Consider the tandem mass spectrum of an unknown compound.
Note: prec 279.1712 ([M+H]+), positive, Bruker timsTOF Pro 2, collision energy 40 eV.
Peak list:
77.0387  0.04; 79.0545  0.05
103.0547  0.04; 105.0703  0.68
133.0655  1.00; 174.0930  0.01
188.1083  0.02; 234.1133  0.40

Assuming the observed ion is [M+H]+, M is 279.1712 - 1.0073 = 278.1639 Da.
At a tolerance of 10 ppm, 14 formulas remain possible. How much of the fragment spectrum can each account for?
C15H22N2O3 +3.2 ppm, 99%
C13H24F2N2S +3.9 ppm, 20%
C13H19FN6 -5.7 ppm, 36%
C9H23N6O2P +6.9 ppm, 21%
C8H19FN8O2 +8.7 ppm, 48%
Fragments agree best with C15H22N2O3, which has 6 rings plus double bonds and a +3.2 ppm error.
Top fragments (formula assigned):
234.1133 C13H16NO3+, loss of dimethylamine or ethylamine (C2H7N)
133.0655 C9H9O+, loss of C6H14N2O2
105.0703 C8H9+, loss of C7H14N2O3
103.0547 C8H7+, loss of C7H16N2O3
77.0387 C6H5+, loss of C9H18N2O3; phenyl
Interpreted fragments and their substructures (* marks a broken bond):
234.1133 *CCN(CC(=O)O)C(=O)c1cc(C)ccc1C
133.0655 *C(=O)c1cc(C)ccc1C
105.0703 *c1cc(C)ccc1C
103.0547 *c1cc(C)ccc1C
Answer: C15H22N2O3, Cc1ccc(C)c(C(=O)N(CCN(C)C)CC(=O)O)c1
